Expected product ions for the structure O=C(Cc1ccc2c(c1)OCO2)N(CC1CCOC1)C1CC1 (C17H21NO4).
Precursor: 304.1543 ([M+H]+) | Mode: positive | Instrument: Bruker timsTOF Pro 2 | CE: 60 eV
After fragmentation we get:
+++ (over 30%) | 77.0390; 135.0444
++ (5 to 30%) | 79.0545; 105.0339
Collision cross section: 170.5
